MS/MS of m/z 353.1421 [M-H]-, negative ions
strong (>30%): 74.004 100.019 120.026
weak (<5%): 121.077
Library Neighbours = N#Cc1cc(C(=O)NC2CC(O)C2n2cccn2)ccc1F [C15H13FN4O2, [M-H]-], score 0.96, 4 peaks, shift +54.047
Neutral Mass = 354.1492
Formula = C19H19FN4O2
Fragments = 120.026 C7H3FN-, 100.019 C7H2N-, 74.004 C5N-
Smiles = N#Cc1cc(C(=O)NC2CCOC2c2cnn(CC3CC3)c2)ccc1F
Name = 3-cyano-N-[(2R,3S)-2-[1-(cyclopropylmethyl)-1H-pyrazol-4-yl]oxolan-3-yl]-4-fluorobenzamide
Instrument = Bruker timsTOF Pro 2
Collision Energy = 60 eV
Ccs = 188.7
